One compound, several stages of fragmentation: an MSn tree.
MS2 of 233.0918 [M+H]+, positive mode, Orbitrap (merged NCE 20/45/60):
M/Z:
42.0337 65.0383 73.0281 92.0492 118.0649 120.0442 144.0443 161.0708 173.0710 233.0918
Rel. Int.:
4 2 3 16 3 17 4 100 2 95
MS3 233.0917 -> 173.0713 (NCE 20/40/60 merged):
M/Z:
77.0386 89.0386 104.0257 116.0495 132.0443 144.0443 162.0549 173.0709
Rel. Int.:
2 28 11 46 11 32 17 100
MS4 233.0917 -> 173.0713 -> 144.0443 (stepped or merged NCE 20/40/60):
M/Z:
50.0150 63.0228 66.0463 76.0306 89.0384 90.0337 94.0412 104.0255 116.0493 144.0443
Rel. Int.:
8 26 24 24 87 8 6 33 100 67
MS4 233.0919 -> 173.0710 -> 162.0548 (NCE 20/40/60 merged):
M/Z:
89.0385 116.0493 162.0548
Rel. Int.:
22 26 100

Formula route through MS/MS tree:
C12H13N2O3+ -(C2H4O2)-> C10H9N2O+ -(CH3N)-> C9H6NO+
Formula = C12H12N2O3
Smiles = Cc1nc2ccccc2c(=O)n1CCC(=O)O
Name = 3-(2-METHYL-4-OXO-4H-QUINAZOLIN-3-YL)-PROPIONIC ACID
